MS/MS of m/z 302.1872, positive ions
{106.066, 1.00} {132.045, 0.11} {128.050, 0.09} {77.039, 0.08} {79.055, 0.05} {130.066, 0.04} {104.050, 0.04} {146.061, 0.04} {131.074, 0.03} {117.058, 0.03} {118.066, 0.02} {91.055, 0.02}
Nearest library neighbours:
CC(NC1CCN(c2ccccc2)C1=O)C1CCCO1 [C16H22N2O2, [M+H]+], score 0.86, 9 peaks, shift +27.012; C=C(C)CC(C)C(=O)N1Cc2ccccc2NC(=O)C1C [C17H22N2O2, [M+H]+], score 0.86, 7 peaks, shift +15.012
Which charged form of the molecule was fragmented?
[M+H]+
Formulas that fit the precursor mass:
C14H24FN3O3 (-0.8 ppm), C15H28NO3P (-2.5 ppm), C17H23N3O2 (+3.0 ppm); 16 CHNOPSFCl formulas within 10 ppm
Assigned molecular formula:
C17H23N3O2
MS2 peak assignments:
132.045 C8H6NO+; 128.050 C9H6N+; 106.066 C7H8N+; 79.055 C6H7+; 77.039 C6H5+
Fragment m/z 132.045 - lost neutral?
C9H18N2O
Does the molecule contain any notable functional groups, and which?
amide; tertiary amine; benzene ring; piperazine
Suggested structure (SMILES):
C1CC1C(=O)Nc1ccccc1CN1CCN(C(C)=O)CC1
So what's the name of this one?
N-{2-[(4-acetylpiperazin-1-yl)methyl]phenyl}cyclopropanecarboxamide
MS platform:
Bruker timsTOF Pro 2
CE:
60 eV
